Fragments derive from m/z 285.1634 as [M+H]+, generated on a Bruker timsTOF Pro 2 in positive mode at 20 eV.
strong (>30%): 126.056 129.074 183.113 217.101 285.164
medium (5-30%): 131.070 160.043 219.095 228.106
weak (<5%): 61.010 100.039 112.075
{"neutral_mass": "284.1558", "fragments": "217.101 C9H17N2O2S+, 183.113 C9H15N2O2+, 160.043 C6H10NO2S+, 129.074 C7H13S+, 126.056 C6H8NO2+", "formula": "C14H24N2O2S", "rdbe": "4", "smiles": "CCN1CC(C(=O)NCCSC2CCCC2)CC1=O"}
